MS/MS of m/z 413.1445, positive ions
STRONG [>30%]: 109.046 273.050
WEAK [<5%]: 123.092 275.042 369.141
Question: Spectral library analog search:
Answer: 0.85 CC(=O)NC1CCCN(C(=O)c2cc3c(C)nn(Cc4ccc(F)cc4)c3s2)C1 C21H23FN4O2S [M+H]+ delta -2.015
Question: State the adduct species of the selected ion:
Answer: [M+H-NH3]+
Question: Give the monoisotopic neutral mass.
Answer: 429.1635
Question: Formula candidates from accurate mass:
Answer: C12H26F2N9O2PS (+0.4 ppm), C21H24FN5O2S (+0.7 ppm), C15H30Cl2FN7S (-1.6 ppm), C18H34Cl2NO4P (+8.2 ppm), C18H27F4NO4S (+9.5 ppm); 155 CHNOPSFCl formulas within 10 ppm
Question: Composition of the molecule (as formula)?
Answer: C21H24FN5O2S
Question: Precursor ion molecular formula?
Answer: C21H22FN4O2S+
Question: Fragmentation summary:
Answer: 273.050 C14H10FN2OS+, 109.046 C7H6F+
Question: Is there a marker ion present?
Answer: 109.046 = fluorobenzyl
Question: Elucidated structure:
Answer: Cc1nn(Cc2ccc(F)cc2)c2sc(C(=O)N3CCCCC3CNC(N)=O)cc12
Question: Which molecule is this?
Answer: [(1-{1-[(4-fluorophenyl)methyl]-3-methyl-1H-thieno[2,3-c]pyrazole-5-carbonyl}piperidin-2-yl)methyl]urea
Question: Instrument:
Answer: Bruker timsTOF Pro 2
Question: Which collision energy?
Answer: 40 eV
Question: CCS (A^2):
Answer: 196.4
